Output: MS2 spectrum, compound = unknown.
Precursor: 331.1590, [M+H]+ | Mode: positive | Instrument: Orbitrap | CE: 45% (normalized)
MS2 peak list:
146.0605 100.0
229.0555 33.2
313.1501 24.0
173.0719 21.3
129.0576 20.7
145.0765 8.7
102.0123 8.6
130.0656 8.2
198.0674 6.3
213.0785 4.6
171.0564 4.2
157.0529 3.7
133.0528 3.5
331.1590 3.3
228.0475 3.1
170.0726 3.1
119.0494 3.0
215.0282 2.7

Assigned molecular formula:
C17H22N4OS
Please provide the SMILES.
C(CC)CCCSc1nnc2c(n1)OC(C)Nc1ccccc1-2
